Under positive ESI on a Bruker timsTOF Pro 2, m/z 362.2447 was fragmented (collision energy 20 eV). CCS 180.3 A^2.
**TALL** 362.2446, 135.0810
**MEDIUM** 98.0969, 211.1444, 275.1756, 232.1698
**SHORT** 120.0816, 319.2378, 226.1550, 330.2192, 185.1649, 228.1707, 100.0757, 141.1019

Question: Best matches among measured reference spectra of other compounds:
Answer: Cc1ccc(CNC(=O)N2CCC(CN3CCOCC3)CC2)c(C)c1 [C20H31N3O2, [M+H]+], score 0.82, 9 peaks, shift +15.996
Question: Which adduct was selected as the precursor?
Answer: [M+H]+
Question: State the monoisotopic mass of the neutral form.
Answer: 361.2365
Question: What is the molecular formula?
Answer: C20H31N3O3
Question: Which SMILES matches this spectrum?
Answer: COCc1ccc(CNC(=O)N2CCC(CN3CCOCC3)CC2)cc1
